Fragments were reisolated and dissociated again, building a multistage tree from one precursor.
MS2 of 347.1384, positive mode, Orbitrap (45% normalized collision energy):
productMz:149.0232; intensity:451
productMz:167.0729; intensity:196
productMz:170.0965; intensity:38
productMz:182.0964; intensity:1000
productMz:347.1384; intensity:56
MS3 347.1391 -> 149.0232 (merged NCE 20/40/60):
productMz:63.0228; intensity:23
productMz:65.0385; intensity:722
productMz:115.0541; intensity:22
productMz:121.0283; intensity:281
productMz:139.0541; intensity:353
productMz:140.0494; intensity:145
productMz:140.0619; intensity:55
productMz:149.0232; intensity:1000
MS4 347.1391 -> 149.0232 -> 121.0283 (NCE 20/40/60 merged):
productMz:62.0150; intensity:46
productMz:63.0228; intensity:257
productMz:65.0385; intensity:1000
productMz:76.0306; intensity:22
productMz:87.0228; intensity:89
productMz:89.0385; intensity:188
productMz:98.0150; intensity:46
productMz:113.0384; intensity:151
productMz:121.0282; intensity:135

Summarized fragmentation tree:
C21H19N2O3+ -(C13H14N2)-> C8H5O3+ -(CO)-> C7H5O2+
Adduct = [M+H]+
Formula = C21H18N2O3
Smiles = Cc1cccc(-c2ncccc2CNC(=O)c2ccc3c(c2)OCO3)c1
Name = N-{[2-(3-METHYLPHENYL)PYRIDIN-3-YL]METHYL}-2H-1,3-BENZODIOXOLE-5-CARBOXAMIDE
